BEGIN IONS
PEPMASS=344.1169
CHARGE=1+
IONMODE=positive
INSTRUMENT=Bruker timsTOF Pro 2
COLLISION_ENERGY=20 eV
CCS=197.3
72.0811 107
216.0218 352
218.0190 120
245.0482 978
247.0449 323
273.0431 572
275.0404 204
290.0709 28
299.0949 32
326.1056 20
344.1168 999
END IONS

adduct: [M+H]+
neutral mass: 343.1088
formula: C18H18ClN3O2
smiles: O=C(CNC(=O)c1cncc(-c2ccc(Cl)cc2)c1)NCC1CC1
